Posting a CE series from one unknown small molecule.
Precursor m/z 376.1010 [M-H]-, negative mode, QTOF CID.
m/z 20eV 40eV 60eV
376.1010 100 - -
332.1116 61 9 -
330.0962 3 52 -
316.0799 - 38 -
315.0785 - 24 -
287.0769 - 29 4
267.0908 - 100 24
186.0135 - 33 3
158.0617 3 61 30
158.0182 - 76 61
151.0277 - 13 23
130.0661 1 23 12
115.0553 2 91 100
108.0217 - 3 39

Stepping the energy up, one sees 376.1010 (C19H16F2NO5-) lose its lead to 115.0553 (C9H7-).
{"fragments": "332.1116 C18H16F2NO3-, 330.0962 C18H14F2NO3-, 316.0799 C17H12F2NO3-, 267.0908 C13H14FNO4-, 186.0135 C8H4F2O3-, 158.0617 C10H8NO-, 158.0182 C7H4F2O2-, 130.0661 C9H8N-", "formula": "C19H17F2NO5", "smiles": "COc1ccc(C(=O)NC2(C(=O)O)Cc3ccccc3C2)cc1OC(F)F"}
